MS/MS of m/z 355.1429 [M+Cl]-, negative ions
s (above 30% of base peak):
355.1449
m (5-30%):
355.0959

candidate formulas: C15H26F2N2OS (+0.3 ppm), C17H24N2O4 (-0.3 ppm), C11H25N6O3P (+2.9 ppm), C18H25FN2S (+3.9 ppm); 12 CHNOPSFCl formulas within 5 ppm
formula: C17H24N2O4
instrument: Orbitrap ID-X
collision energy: merged NCE 15/20/60
